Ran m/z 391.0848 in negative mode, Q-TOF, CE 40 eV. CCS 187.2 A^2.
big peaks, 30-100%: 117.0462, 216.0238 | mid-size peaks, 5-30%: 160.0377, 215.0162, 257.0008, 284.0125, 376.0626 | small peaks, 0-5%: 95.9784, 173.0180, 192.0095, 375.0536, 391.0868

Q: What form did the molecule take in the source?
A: [M-H]-
Q: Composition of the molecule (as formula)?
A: C18H15F3N4OS
Q: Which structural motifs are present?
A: amide, thioether, benzene ring, pyridine, pyrazole, trifluoromethyl
Q: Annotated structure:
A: CSc1cnn(-c2ccccc2)c1NC(=O)c1ccc(C(F)(F)F)nc1C
